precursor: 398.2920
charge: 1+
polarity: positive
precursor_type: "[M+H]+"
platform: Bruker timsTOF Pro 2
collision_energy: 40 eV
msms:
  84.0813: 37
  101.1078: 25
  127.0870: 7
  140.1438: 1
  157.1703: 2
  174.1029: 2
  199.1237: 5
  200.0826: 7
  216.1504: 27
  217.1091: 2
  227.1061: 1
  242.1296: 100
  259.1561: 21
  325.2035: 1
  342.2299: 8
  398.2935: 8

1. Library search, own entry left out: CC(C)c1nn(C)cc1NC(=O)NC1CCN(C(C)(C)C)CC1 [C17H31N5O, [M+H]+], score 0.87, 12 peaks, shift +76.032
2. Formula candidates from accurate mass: C23H35N5O (+1.4 ppm), C23H43NS2 (+2.6 ppm), C22H39NO5 (+4.8 ppm); 20 CHNOPSFCl formulas within 10 ppm
3. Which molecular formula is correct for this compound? C23H35N5O
4. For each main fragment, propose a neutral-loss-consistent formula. 342.2299 C19H28N5O+, 259.1561 C14H19N4O+, 242.1296 C14H16N3O+, 216.1504 C13H18N3+, 200.0826 C11H10N3O+, 127.0870 C6H11N2O+, 101.1078 C5H13N2+, 84.0813 C5H10N+
5. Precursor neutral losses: C4H8 (butene) to 342.2299
6. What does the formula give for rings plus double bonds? 9
7. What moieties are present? tertiary amine; urea; benzene ring; piperidine; pyrazole
8. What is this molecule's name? 1-(1-tert-butylpiperidin-4-yl)-3-[1-(2-methylphenyl)-5-(propan-2-yl)-1H-pyrazol-4-yl]urea
9. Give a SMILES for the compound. Cc1ccccc1-n1ncc(NC(=O)NC2CCN(C(C)(C)C)CC2)c1C(C)C
